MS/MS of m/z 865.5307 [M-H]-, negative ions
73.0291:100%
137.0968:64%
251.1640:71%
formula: C47H78O14
fragments: 251.1640 C15H23O3-, 137.0968 C9H13O-, 73.0291 C3H5O2-
rdbe: 9
class: Lipids and lipid-like molecules > Fatty Acyls > Fatty acids and conjugates
np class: Polyketides; Polyethers
name: Dianemycin
smiles: COC1CCC(OC2CC(C3(C)CCC4(CC(O)C(C)C(C(C)C=C(C)C(=O)C(C)CC(C)C(=O)O)O4)O3)OC3(OC(C4OC(O)(CO)C(C)CC4C)CC3C)C2C)OC1C
instrument: Orbitrap ID-X
collision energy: 45% (normalized)
